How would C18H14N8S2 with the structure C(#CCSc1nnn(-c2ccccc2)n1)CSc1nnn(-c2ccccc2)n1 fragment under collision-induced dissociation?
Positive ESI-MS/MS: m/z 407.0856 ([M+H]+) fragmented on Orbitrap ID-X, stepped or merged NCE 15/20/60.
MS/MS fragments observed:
high (over 30%): 98.006. mid (5 to 30%): 44.979, 57.987, 66.033, 70.995, 116.016, 117.057, 129.978, 170.084, 200.040, 201.048, 261.026.
